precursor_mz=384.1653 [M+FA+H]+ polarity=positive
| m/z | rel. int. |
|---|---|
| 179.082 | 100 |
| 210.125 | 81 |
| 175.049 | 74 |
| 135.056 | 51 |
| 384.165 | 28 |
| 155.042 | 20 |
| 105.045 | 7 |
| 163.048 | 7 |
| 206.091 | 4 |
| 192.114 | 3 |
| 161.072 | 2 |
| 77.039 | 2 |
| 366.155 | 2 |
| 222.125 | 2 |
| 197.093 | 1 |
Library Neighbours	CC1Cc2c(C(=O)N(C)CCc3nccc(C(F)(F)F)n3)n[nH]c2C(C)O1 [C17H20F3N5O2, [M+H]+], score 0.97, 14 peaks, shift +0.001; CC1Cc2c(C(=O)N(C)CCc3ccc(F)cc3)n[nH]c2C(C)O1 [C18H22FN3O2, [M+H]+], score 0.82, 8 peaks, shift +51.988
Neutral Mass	337.1539
Formula	C18H19N5O2
Fragments	179.082 C9H11N2O2+, 175.049 C9H7N2O2+, 163.048 C8H7N2O2+, 135.056 C7H7N2O+
Smiles	C(NC(=O)NCc1ccccc1OC)c1ccc(-n2cncn2)cc1
Instrument	Bruker timsTOF Pro 2
Collision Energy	20/40/60 eV combined
Ccs	268.4
